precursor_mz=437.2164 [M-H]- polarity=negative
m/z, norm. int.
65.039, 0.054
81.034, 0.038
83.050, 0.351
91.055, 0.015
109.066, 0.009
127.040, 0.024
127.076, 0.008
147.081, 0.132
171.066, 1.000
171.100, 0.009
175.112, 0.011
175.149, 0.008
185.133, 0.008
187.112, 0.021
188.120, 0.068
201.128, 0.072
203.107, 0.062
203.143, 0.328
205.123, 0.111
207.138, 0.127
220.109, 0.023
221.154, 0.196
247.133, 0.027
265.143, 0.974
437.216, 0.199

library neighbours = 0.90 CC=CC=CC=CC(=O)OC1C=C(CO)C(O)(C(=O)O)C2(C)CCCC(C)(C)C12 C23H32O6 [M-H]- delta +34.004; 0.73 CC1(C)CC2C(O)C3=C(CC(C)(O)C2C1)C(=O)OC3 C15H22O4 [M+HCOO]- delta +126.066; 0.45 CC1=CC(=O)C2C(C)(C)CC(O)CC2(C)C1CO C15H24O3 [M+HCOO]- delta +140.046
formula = C23H34O8
precursor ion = C23H33O8-
fragments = 265.143 C15H21O4-; 171.066 C8H11O4-; 83.050 C5H7O-
smiles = O=C(C=CC=CC(O)C(C)O)OC1C=C(C(=O)O)C(O)(CO)C2(C)CCCC(C)(C)C12
instrument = Orbitrap ID-X
collision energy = NCE 20/30/60 merged
